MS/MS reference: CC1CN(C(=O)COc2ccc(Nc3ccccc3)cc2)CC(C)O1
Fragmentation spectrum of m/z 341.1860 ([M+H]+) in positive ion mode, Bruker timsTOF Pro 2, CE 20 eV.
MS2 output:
116.1075 34 C6H14NO+
158.1180 14 C8H16NO2+
184.0765 69 C12H10NO+
185.0840 100 C12H11NO+
198.0919 21 C13H12NO+
226.0866 5 C14H12NO2+
341.1859 19 C20H25N2O3+
CCS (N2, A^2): 195.0
